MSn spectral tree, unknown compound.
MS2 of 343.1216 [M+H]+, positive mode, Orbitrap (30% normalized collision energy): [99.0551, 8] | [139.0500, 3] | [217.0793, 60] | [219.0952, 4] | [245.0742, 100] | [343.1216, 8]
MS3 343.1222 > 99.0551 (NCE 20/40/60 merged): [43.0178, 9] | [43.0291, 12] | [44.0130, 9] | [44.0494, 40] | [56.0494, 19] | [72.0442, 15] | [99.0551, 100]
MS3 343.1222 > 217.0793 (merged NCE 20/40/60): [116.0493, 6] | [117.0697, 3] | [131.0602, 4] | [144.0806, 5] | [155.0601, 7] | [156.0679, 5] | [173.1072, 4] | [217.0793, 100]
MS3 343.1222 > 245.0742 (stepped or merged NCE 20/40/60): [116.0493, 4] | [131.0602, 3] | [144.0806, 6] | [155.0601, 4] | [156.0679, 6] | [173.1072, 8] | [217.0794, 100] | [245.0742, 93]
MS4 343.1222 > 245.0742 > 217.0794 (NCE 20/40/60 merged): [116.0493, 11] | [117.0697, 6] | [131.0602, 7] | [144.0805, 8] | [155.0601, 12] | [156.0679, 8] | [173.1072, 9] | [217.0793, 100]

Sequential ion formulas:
C17H19N4O2S+ -(C13H12N2OS)-> C4H7N2O+
C17H19N4O2S+ -(C5H6N2O2)-> C12H13N2S+
C17H19N4O2S+ -(C4H6N2O)-> C13H13N2OS+ -(CO)-> C12H13N2S+
- Give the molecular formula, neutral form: C17H18N4O2S
- Can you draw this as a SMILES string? c1(SCC(=O)Nc2cc(C)on2)nc2c(cc1C#N)CCCCC2
